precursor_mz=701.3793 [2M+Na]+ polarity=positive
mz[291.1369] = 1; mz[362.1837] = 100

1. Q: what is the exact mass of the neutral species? 339.1947
2. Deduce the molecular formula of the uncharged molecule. C20H25N3O2
3. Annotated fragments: 362.1837 C20H25N3NaO2+
4. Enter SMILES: C1CCCc2c1n[nH]c2C(=O)N1CC(c2ccccc2)OCC1(C)C
5. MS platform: Bruker timsTOF Pro 2
6. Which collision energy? 60 eV
7. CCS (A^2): 278.2
